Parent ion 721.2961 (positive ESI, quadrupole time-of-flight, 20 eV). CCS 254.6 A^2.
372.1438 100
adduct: [2M+Na]+
formula: C19H19N5O2
fragments: 372.1438 C19H19N5NaO2+
